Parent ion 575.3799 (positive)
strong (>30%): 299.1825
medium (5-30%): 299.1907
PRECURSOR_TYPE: [2M+Na]+. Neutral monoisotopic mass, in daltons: 276.1950. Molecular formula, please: C15H24N4O. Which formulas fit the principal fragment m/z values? 299.1825 C15H24N4NaO+. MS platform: Bruker timsTOF Pro 2. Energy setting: 20 eV.
